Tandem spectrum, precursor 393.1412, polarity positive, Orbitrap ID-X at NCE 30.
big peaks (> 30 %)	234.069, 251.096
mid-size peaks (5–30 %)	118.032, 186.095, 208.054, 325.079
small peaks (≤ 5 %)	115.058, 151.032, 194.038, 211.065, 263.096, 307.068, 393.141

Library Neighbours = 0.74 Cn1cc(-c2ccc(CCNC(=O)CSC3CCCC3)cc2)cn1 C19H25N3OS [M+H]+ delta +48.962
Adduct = [M+H]+
Candidate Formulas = C18H24N4O2S2 (-0.4 ppm), C17H20N4O7 (+1.8 ppm), C11H21FN10OS2 (+3.6 ppm), C26H17FN2O (+3.7 ppm), C18H18F6N2O (+4.1 ppm); 75 CHNOPSFCl formulas within 5 ppm
Formula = C18H24N4O2S2
Precursor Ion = C18H25N4O2S2+
Fragments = 251.096 C11H15N4OS+, 234.069 C11H12N3OS+, 186.095 C9H16NOS+
Smiles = O=C(CSC1CCCC1)NCCn1nc(-c2cccs2)n(C2CC2)c1=O
